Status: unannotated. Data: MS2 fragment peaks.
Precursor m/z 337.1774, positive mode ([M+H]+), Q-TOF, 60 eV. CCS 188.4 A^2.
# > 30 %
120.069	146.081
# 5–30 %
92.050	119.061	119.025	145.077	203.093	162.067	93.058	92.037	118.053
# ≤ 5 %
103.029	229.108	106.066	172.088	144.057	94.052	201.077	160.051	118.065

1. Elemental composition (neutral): C18H20N6O
2. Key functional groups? tertiary amine; aniline nitrogen; pyridine; piperazine
3. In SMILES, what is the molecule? c1(-c2cccnc2N2CCN(Cc3ccccn3)CC2)nc(C)no1
4. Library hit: 1-[3-(3-methyl-1,2,4-oxadiazol-5-yl)pyridin-2-yl]-4-[(pyridin-2-yl)methyl]piperazine
